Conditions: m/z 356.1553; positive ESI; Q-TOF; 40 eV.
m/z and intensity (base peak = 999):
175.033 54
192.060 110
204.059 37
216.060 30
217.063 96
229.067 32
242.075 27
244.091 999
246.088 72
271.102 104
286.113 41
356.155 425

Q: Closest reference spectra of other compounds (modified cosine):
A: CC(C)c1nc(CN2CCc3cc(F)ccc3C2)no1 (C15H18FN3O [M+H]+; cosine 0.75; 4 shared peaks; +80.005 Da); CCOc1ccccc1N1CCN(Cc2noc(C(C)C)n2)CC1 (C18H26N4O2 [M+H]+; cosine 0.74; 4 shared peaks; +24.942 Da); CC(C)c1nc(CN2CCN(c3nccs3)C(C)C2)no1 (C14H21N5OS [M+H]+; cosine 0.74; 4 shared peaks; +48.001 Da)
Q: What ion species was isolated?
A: [M+H]+
Q: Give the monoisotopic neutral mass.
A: 355.1467
Q: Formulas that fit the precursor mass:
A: C15H28ClFNO3P (+0.2 ppm), C13H24F2N3O4P (+2.2 ppm), C18H21N5OS (+3.8 ppm), C15H19F2N5O3 (+6.8 ppm); 58 CHNOPSFCl formulas within 10 ppm
Q: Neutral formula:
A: C18H21N5OS
Q: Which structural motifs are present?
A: pyrrolidine; thiophene; pyrimidine
Q: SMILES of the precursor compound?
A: c12sc3ncnc(N4CCCC4c4noc(C(C)C)n4)c3c1CCC2
